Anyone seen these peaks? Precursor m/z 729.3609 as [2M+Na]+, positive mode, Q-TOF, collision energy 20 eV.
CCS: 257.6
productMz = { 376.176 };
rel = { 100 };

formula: C19H23N5O2
